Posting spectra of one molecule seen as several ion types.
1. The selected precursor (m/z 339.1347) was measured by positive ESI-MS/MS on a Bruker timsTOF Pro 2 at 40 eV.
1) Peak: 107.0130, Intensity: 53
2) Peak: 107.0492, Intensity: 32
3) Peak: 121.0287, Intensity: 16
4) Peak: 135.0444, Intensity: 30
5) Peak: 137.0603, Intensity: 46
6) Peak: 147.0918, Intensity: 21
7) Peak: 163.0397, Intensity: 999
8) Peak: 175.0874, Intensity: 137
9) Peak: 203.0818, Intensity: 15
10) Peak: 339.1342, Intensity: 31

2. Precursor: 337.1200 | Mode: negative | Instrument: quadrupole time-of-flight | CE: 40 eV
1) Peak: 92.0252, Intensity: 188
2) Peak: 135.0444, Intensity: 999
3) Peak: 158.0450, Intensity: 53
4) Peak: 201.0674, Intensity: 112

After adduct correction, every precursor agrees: 338.1274 from 339.1347 as [M+H]+, 338.1273 from 337.1200 as [M-H]-.
{"formula": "C19H18N2O4", "fragments": "from the [M-H]- precursor, 201.0674 C11H9N2O2-, 135.0444 C8H7O2-, 92.0252 C6H4O-", "smiles": "CN1C(=O)CCc2cc(NC(=O)c3cccc4c3OCCO4)ccc21", "name": "N-(1-methyl-2-oxo-1,2,3,4-tetrahydroquinolin-6-yl)-2,3-dihydro-1,4-benzodioxine-5-carboxamide"}
